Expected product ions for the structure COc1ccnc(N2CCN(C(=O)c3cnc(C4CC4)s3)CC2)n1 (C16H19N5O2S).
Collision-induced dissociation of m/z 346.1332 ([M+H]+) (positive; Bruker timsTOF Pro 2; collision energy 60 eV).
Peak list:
(80.050 | 7)
(97.011 | 27)
(124.022 | 100)
(152.017 | 6)
